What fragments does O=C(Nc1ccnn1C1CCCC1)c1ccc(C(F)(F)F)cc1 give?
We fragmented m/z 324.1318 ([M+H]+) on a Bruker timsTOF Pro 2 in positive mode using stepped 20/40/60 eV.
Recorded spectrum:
strong (>30%): 256.070 [C11H9F3N3O+] 238.059 [C11H7F3N3+] 145.026 [C7H4F3+] 173.021 [C8H4F3O+]
medium (5-30%): 324.132 [C16H17F3N3O+]
CCS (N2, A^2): 177.3
